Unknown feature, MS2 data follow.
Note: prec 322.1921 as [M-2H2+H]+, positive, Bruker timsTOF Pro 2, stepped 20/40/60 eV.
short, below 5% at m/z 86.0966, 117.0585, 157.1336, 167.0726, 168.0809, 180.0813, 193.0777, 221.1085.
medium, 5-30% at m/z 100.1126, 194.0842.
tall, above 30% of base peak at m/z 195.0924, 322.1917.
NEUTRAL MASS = 325.2154
PRECURSOR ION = C20H24N3O+
FRAGMENTS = 221.1085 C15H13N2+, 195.0924 C13H11N2+, 194.0842 C13H10N2+, 167.0726 C12H9N+, 100.1126 C6H14N+
FORMULA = C20H27N3O
RDBE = 9
GROUPS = amide, tertiary amine, benzene ring, indole
SMILES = CC(C)CNC(=O)C(C)N1CC=C(c2c[nH]c3ccccc23)CC1
